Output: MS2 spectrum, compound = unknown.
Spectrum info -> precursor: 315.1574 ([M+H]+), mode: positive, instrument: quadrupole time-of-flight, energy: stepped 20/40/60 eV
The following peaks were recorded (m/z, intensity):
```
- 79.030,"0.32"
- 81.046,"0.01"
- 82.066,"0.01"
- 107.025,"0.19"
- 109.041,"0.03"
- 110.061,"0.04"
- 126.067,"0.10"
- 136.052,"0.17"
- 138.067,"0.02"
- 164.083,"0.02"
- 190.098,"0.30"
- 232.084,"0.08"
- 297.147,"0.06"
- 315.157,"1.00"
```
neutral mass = 314.1491
formula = C15H18N6O2
groups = amide, methoxy, aniline nitrogen, piperidine, pyrimidine
smiles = COc1ccnc(NC2CCN(C(=O)c3cnccn3)CC2)n1
